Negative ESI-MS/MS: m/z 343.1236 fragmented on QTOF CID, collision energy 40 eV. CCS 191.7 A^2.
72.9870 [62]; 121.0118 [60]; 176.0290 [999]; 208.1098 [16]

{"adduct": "[M-H]-", "neutral_mass": "344.1307", "formula": "C17H20N4O2S", "smiles": "O=C(Nc1nnc(-c2ccccc2)s1)NC1(C2CCCCO2)CC1", "name": "3-[1-(oxan-2-yl)cyclopropyl]-1-(5-phenyl-1,3,4-thiadiazol-2-yl)urea"}
